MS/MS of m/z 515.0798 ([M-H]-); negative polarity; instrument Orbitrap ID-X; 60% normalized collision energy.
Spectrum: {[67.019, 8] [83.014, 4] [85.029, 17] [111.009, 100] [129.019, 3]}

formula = C20H23BCl2N2O9
class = Benzene and substituted derivatives / Benzoic acids and derivatives
smiles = CC(C)CC(NC(=O)CNC(=O)c1cc(Cl)ccc1Cl)B1OC(=O)C(CC(=O)O)(CC(=O)O)O1
name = Ixazomib
